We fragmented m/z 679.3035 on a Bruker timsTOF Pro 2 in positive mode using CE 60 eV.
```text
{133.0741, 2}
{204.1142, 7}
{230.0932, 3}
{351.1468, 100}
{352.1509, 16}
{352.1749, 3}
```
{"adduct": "[2M+Na]+", "neutral_mass": "328.1569", "formula": "C14H24N4O3S", "groups": "lactam; sulfonamide; piperazine; imidazole", "smiles": "CC1C(C)N(S(=O)(=O)c2cn(C(C)C)cn2)C(C)C(=O)N1C"}
